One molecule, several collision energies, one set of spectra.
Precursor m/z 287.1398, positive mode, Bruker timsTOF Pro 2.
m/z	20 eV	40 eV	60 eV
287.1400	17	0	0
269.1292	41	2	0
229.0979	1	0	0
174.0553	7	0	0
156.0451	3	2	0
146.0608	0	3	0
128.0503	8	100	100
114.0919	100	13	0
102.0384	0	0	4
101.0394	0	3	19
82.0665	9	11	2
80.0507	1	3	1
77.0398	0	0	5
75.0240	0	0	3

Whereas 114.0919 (C6H12NO+) is the most intense fragment under gentle conditions, 128.0503 (C9H6N+) prevails under harsh ones.
Question: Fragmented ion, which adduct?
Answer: [M+H]+
Question: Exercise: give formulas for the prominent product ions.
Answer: 269.1292 C16H17N2O2+; 128.0503 C9H6N+; 114.0919 C6H12NO+; 82.0665 C5H8N+
Question: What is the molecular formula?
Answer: C16H18N2O3
Question: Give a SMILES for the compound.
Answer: n1ccc2ccccc2c1C(=O)N1CC(OC)CC1CO
